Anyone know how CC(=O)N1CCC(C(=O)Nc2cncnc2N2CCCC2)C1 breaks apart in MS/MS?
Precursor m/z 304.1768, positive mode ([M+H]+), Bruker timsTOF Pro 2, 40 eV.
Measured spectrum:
{"mz": [304.1765, 191.0932, 177.1145, 165.1141, 123.0667, 112.0766, 98.0606, 70.0662],
 "rel_int": [9, 28, 7, 100, 5, 4, 23, 5]}
